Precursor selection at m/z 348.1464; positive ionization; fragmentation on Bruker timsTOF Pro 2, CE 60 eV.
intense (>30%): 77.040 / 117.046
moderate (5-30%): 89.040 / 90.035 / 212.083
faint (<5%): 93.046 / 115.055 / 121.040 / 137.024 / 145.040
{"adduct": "[M+H]+", "formula": "C19H17N5O2", "fragments": "212.083 C12H10N3O+; 145.040 C8H5N2O+; 121.040 C6H5N2O+; 117.046 C7H5N2+; 90.035 C6H4N+; 77.040 C6H5+", "smiles": "O=C(c1nc(C2CC2)n(-c2ccccc2)n1)N1CCOc2ncccc21", "name": "5-cyclopropyl-1-phenyl-3-{1H,2H,3H-pyrido[2,3-b][1,4]oxazine-1-carbonyl}-1H-1,2,4-triazole"}
